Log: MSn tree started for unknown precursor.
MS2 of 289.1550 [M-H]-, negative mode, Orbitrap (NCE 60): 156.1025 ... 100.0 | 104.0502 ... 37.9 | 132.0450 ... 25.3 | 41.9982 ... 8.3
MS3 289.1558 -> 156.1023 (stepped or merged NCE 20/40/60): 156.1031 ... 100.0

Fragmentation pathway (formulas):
C16H21N2O3- -(C8H7NO)-> C8H14NO2-
Question: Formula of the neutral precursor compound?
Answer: C16H22N2O3
Question: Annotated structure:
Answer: O=C(O)CCC1CCCN(C(=O)CCc2cccnc2)C1
